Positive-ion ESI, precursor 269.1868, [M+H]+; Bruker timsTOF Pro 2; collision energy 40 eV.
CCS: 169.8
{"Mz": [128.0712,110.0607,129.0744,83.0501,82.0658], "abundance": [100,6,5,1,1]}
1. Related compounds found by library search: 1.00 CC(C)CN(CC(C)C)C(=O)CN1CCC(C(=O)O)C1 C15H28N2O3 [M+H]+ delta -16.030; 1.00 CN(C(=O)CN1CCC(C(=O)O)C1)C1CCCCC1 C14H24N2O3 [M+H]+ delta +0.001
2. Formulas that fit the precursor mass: C11H25FN2O4 (-1.2 ppm), C14H24N2O3 (+3.1 ppm), C9H25ClN6O (+6.3 ppm), C14H24F4 (-7.0 ppm); 10 CHNOPSFCl formulas within 10 ppm
3. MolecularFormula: C14H24N2O3
4. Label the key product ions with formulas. 128.0712 C6H10NO2+; 110.0607 C6H8NO+
5. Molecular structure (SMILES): CC1CCCCC1NC(=O)CN1CCC(C(=O)O)C1
6. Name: 1-{[(2-methylcyclohexyl)carbamoyl]methyl}pyrrolidine-3-carboxylic acid
